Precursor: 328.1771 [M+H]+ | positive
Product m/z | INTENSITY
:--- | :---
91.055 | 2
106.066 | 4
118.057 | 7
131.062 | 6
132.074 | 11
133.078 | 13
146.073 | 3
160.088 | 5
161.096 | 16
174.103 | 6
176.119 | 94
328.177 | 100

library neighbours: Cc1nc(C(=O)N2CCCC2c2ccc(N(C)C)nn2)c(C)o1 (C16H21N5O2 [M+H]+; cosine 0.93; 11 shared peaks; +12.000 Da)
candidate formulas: C17H21N5O2 (+0.9 ppm), C14H25ClF3N3 (+2.8 ppm), C10H26FN7S2 (+7.1 ppm), C9H22FN7O5 (+9.7 ppm), C14H31ClNO3P (-9.7 ppm); 29 CHNOPSFCl formulas within 10 ppm
formula: C17H21N5O2
precursor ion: C17H22N5O2+
rdbe: 10
smiles: c1cc(N(C)C)nnc1C1CCCN1C(=O)c1ncoc1C1CC1
instrument: Bruker timsTOF Pro 2
collision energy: stepped 20/40/60 eV
ccs: 179.8
